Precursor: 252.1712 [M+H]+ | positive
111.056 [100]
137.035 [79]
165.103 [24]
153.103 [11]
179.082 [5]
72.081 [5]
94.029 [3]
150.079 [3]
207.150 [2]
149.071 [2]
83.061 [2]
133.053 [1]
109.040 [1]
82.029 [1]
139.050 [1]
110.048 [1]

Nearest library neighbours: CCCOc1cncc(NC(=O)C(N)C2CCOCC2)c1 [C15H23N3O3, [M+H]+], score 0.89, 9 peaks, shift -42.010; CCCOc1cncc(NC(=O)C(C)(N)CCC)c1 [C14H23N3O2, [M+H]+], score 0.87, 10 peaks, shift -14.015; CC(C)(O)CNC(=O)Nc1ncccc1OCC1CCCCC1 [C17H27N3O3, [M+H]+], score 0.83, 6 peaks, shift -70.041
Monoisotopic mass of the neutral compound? 251.1634
Neutral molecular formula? C13H21N3O2
What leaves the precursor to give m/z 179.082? C4H11N
Hallmark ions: 72.081 = valine immonium
Which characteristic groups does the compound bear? amide, primary amine, pyridine
Inferred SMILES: CCCOc1cncc(NC(=O)C(N)C(C)C)c1
MS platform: Bruker timsTOF Pro 2
CE: 40 eV
Collision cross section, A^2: 167.4
